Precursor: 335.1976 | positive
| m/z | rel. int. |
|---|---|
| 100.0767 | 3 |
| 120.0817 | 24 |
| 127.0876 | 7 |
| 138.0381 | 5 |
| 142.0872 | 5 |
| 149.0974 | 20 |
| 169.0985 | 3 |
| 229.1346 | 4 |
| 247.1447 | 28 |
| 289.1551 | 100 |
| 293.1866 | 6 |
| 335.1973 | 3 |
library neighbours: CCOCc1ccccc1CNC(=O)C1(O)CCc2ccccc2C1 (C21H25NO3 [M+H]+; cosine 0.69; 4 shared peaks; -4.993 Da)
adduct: [M+H]+
neutral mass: 334.1893
formula: C18H26N2O4
precursor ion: C18H27N2O4+
fragments: 293.1866 C16H25N2O3+; 289.1551 C16H21N2O3+; 247.1447 C14H19N2O2+; 229.1346 C14H17N2O+; 149.0974 C10H13O+; 142.0872 C7H12NO2+; 127.0876 C6H11N2O+; 120.0817 C8H10N+
smiles: CCOCc1ccc(CNC(=O)C2(O)CCCN(C(C)=O)C2)cc1
name: 1-acetyl-N-{[4-(ethoxymethyl)phenyl]methyl}-3-hydroxypiperidine-3-carboxamide
instrument: Bruker timsTOF Pro 2
collision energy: 20 eV
ccs: 170.8
